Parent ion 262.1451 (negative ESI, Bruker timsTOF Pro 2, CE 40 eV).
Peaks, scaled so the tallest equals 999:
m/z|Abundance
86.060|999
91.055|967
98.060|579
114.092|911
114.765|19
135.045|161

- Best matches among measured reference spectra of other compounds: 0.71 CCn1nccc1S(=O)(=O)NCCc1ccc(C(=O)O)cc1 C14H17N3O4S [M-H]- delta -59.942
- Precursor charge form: [M-H]-
- What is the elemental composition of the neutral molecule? C15H21NO3
- What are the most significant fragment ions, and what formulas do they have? 135.045 C8H7O2-; 114.092 C6H12NO-; 98.060 C5H8NO-; 91.055 C7H7-; 86.060 C4H8NO-
- Top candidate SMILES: CCC(CC)C(=O)NCCc1cccc(C(=O)O)c1
